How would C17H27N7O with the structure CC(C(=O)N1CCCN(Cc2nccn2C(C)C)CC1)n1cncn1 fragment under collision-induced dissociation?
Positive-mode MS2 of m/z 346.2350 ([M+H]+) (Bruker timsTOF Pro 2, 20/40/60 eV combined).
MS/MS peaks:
S [over 30%]: 81.045; 123.092; 193.109; 346.236
M [5 to 30%]: 98.060; 236.151
